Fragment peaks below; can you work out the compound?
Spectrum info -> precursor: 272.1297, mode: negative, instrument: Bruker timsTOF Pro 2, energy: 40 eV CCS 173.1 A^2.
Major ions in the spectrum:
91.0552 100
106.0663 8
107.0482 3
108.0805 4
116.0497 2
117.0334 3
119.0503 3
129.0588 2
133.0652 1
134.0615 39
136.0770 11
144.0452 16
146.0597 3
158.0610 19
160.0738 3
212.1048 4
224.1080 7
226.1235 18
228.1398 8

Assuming [M-H]-, subtracting the adduct gives 272.1297 + 1.0073 = 273.1370 Da for the neutral.
Considering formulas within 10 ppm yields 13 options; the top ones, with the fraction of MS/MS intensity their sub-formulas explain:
C16H19NO3 +1.8 ppm, 96%
C10H20N5O2P +5.5 ppm, 86%
C9H16FN7O2 +7.4 ppm, 94%
Formula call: C16H19NO3 | +1.8 ppm | RDBE 8
Which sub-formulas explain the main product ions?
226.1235 C15H16NO-, loss of formic acid (or H2O + CO) (CH2O2)
158.0610 C10H8NO-, loss of C6H10O2
144.0452 C9H6NO-, loss of C7H12O2
136.0770 C8H10NO-, loss of C8H8O2
134.0615 C8H8NO-, loss of C8H10O2
106.0663 C7H8N-, loss of C9H10O3
91.0552 C7H7-, loss of C9H11NO3
Cleaved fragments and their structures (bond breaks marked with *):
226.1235 *C1CC12CCN(C(=O)c1ccccc1C)CC2
134.0615 *N(*)C(=O)c1ccccc1C
106.0663 *C1CC12CCN(*)CC2
91.0552 *c1ccccc1C
Conclusion: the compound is Cc1ccccc1C(=O)N1CCC2(CC1)CC2C(=O)O, formula C16H19NO3.
Similar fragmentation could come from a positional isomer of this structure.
